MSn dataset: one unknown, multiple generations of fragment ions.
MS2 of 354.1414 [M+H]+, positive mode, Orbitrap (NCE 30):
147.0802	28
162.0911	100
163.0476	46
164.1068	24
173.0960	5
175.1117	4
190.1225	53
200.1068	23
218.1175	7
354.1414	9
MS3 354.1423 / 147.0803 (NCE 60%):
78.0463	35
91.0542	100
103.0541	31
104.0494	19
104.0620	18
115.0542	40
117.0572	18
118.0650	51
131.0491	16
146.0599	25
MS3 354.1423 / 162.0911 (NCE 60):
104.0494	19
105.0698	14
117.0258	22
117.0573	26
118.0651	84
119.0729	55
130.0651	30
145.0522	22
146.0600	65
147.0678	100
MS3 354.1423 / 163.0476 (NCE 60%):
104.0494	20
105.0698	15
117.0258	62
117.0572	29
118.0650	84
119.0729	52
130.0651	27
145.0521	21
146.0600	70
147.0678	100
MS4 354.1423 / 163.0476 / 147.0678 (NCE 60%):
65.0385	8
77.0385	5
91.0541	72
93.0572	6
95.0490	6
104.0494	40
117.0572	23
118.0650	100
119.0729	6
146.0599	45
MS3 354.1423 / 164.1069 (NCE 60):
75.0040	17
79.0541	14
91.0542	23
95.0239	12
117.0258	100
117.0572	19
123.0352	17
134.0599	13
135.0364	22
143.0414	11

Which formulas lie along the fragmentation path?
C17H19F3N3O2+, minus C7H8F3N3O gives C10H11O+
C17H19F3N3O2+, minus C7H7F3N2O gives C10H12NO+
C17H19F3N3O2+, minus C11H13NO2 gives C6H6F3N2+
C17H19F3N3O2+, minus C7H5F3N2O gives C10H14NO+
MolecularFormula: C17H18F3N3O2. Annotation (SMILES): COc1cccc2c1CN(C(=O)C(C)n1ccc(C(F)(F)F)n1)CC2.
